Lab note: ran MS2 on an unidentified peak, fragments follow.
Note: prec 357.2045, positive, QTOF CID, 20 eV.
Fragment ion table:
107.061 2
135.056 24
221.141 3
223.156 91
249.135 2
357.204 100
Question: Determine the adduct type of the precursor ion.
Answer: [M+H]+
Question: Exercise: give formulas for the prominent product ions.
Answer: 223.156 C11H19N4O+; 221.141 C11H17N4O+; 135.056 C7H7N2O+
Question: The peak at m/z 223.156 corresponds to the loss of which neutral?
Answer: C7H6N2O
Question: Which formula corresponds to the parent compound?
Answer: C18H24N6O2
Question: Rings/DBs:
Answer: 10
Question: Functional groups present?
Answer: amide; tertiary amine; piperidine; pyrrolidine; pyrazole
Question: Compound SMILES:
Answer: Cc1noc(C23CCN(C)CC2CN(C(=O)c2c[nH]nc2C2CC2)C3)n1
